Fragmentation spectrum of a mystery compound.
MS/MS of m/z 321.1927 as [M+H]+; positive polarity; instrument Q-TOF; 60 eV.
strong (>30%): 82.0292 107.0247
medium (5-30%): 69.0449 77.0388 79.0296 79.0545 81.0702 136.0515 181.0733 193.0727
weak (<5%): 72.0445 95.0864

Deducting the [M+H]+ adduct from the precursor gives 321.1927 - 1.0073 = 320.1854 Da.
Candidate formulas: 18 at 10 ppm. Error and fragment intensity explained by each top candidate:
C9H24N10OS -0.3 ppm, 60%
C13H25FN4O4 -1.7 ppm, 92%
C16H24N4O3 +1.8 ppm, 100%
C14H26F2N4S +2.5 ppm, 60%
C9H21FN10O2 +6.6 ppm, 90%
Selected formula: C16H24N4O3 (error +1.8 ppm, RDBE 7).
My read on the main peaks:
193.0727 C8H9N4O2+, loss of C8H16O
181.0733 C7H9N4O2+, loss of C9H16O
136.0515 C6H6N3O+, loss of C10H19NO2
107.0247 C5H3N2O+, loss of C11H22N2O2
95.0864 C7H11+, loss of C9H14N4O3
81.0702 C6H9+, loss of C10H16N4O3
79.0545 C6H7+, loss of C10H18N4O3
Substructures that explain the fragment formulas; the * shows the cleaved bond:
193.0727 *CNc1c(C#N)c(=O)n(C)c(=O)n1C
181.0733 *Nc1c(C#N)c(=O)n(C)c(=O)n1C
Our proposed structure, Cn1c(NCC2CCOC2C(C)(C)C)c(C#N)c(=O)n(C)c1=O, matches the formula C16H24N4O3.
Similar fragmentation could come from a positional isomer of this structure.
